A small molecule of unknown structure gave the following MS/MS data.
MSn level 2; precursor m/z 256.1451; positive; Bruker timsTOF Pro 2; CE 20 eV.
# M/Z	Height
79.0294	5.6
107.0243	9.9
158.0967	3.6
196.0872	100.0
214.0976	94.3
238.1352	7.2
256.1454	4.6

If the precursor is [M+H]+, then M = 256.1451 - 1.0073 = 255.1378 Da.
We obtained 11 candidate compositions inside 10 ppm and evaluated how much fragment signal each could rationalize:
C7H19ClFN7 +1.5 ppm, 47%
C15H17N3O +2.6 ppm, 100%
C7H21N5O3S +5.1 ppm, 88%
C10H17F4N3 +7.7 ppm, 88%
C8H14FN9 +8.6 ppm, 49%
In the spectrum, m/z 107.0243 is attributed to C5H3N2O+ from C15H17N3O, which C10H17F4N3 cannot reproduce.
Final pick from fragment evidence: C15H17N3O, at +2.6 ppm, RDBE 9.
The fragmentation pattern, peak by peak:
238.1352 C15H16N3+, loss of water (H2O)
214.0976 C12H12N3O+, loss of propene (C3H6)
196.0872 C12H10N3+, loss of C3H8O
107.0243 C5H3N2O+, loss of C10H15N
79.0294 C4H3N2+, loss of C11H15NO
Match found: C15H17N3O / Cc1cccc(C(C)C)c1NC(=O)c1cnccn1
